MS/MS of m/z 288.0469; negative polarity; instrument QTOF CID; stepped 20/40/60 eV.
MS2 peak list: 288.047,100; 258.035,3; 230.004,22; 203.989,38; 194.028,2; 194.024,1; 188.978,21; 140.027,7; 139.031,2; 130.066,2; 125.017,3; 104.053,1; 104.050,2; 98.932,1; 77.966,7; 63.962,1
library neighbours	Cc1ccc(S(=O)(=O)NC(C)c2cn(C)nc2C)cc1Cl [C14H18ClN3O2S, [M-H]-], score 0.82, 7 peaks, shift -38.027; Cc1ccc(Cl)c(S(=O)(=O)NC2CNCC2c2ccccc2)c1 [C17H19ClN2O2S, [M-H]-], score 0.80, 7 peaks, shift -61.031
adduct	[M-H]-
candidate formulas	C12H16ClNO3S (+0.8 ppm), C7H17Cl2N5OS (+3.8 ppm), C13H8F5NO (+5.4 ppm), C8H18Cl2N3O2P (+9.7 ppm); 48 CHNOPSFCl formulas within 10 ppm
formula	C12H16ClNO3S
fragments	230.004 C9H9ClNO2S-, 203.989 C7H7ClNO2S-, 188.978 C7H6ClO2S-, 77.966 NO2S-
smiles	Cc1ccc(Cl)c(S(=O)(=O)NC2CC(CO)C2)c1
